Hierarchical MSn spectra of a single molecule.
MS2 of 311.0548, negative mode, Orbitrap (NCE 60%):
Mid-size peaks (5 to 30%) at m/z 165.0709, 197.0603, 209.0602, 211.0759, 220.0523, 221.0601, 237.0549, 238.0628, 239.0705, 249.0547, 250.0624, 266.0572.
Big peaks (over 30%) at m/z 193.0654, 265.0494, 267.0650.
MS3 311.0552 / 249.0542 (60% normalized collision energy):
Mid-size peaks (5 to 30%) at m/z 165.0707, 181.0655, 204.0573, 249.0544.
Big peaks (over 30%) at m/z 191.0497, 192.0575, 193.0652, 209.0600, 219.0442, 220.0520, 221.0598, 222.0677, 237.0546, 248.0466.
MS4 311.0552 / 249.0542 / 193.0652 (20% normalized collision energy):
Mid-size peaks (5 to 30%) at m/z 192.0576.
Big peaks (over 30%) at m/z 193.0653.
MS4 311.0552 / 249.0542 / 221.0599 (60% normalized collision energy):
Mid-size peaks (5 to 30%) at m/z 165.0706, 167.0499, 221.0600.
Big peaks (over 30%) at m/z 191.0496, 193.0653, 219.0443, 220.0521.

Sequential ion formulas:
C17H11O6-, minus CH2O3 gives C16H9O3-, minus C2O2 gives C14H9O-
C17H11O6-, minus CH2O3 gives C16H9O3-, minus CO gives C15H9O2-
Q: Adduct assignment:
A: [M-H]-
Q: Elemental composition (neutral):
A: C17H12O6
Q: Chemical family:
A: Naphthalenecarboxylic acids and derivatives
Q: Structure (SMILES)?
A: c1(-c2ccc(O)c(O)c2)cc(C(=O)O)cc2cc(O)c(O)cc12
Q: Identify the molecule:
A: KS IV
